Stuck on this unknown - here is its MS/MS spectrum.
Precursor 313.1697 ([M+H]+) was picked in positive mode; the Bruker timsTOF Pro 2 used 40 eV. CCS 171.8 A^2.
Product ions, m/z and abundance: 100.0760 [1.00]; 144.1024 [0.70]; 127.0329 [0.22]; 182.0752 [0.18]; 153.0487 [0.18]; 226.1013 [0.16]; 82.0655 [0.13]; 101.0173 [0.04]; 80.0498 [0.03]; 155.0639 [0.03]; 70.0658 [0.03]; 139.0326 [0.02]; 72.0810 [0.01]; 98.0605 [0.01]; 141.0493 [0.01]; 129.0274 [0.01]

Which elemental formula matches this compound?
C14H24N4O2S
Top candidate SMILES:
OC(CN1CCOCC1)CN1CCN(c2nccs2)CC1
What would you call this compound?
1-(morpholin-4-yl)-3-[4-(1,3-thiazol-2-yl)piperazin-1-yl]propan-2-ol
